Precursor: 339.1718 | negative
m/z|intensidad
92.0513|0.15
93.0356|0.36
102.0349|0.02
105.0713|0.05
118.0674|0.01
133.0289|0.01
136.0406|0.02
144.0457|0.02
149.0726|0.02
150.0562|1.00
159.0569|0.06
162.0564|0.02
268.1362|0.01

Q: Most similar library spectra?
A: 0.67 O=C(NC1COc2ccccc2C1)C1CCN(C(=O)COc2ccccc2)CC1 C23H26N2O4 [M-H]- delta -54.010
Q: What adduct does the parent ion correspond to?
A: [M-H]-
Q: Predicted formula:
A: C20H24N2O3
Q: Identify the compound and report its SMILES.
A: CNC(=O)c1ccccc1OCC(=O)NC(C)Cc1ccccc1C
Q: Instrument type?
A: Bruker timsTOF Pro 2
Q: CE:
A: 40 eV
Q: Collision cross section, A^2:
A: 183.5
